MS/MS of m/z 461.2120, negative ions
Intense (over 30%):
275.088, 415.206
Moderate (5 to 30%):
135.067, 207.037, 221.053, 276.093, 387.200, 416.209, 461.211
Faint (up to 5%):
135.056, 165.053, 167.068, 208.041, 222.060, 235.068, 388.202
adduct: [M+HCOO]-
formula: C21H26F2N6O
fragments: 415.206 C21H25F2N6O-, 167.068 C10H9F2-, 135.067 C6H7N4-
neutral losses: CH2O2 (formic acid from the adduct) to 415.206
rdbe: 11
smiles: c1(F)cc(C(NC(=O)c2cn(CCCC#N)nn2)C(C)(C)N2CCCC2)ccc1F
instrument: Bruker timsTOF Pro 2
collision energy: 20/40/60 eV combined
ccs: 210.2
